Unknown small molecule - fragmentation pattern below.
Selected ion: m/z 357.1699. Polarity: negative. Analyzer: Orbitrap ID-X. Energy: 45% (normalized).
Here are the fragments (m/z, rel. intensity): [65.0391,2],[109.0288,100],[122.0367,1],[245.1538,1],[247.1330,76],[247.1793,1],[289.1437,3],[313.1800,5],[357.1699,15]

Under [M-H]-, neutral M equals 357.1699 + 1.0073 = 358.1772 Da.
Within 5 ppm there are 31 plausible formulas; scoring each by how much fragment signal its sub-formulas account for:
C16H27ClN4O3 0.0 ppm, 99%
C19H28F2O2S -1.8 ppm, 99%
C14H23FN6O4 +1.9 ppm, 97%
C21H26O5 -2.4 ppm, 99%
Parsimony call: C21H26O5 (-2.4 ppm, RDBE 9) beats C16H27ClN4O3, which covers the fragments equally but needs more heteroatom kinds.
Fragment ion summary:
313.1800 C20H25O3-, loss of CO2
247.1330 C15H19O3-, loss of C6H6O2
109.0288 C6H5O2-, loss of C15H20O3
NPClassifier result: Polyketides / Aromatic polyketides / Catechols with side chains
Typical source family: Myristicaceae
Conclusion: Malabaricone C, C21H26O5, Oc1cc(CCCCCCCCC(=O)c2c(O)cccc2O)ccc1O.
